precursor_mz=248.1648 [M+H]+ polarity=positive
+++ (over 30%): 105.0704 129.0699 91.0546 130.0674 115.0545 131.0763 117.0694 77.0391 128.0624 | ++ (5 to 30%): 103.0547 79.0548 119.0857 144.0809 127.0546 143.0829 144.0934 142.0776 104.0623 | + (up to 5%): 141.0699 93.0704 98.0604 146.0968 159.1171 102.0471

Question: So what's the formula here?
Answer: C15H21NO2
Question: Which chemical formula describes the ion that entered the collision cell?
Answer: C15H22NO2+
Question: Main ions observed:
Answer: 129.0699 C10H9+; 128.0624 C10H8+; 117.0694 C9H9+; 115.0545 C9H7+; 105.0704 C8H9+; 103.0547 C8H7+; 91.0546 C7H7+; 77.0391 C6H5+
Question: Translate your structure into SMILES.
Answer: Cc1ccccc1C1CC(C)N(CCC(=O)O)C1
Question: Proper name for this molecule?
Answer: 3-[2-methyl-4-(2-methylphenyl)pyrrolidin-1-yl]propanoic acid
Question: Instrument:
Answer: Bruker timsTOF Pro 2
Question: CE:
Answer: 60 eV
Question: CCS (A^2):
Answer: 159.4
